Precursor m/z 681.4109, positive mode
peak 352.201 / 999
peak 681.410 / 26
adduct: [2M+Na]+
formula: C19H27N3O2
fragments: 352.201 C19H27N3NaO2+
rdbe: 8
instrument: Bruker timsTOF Pro 2
collision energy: 20 eV
ccs: 268.3
